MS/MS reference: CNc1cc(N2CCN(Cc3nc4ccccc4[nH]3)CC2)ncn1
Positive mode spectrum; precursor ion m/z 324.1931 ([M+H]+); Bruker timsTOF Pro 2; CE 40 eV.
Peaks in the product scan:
[151.0984,100]
[177.1140,45]
[125.0825,18]
[131.0607,18]
[206.1403,15]
[194.1409,14]
[82.0654,7]
[149.0822,7]
[175.0979,3]
[163.0982,3]
[81.0449,3]
[107.0607,2]
[137.0825,2]
CCS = 176.4
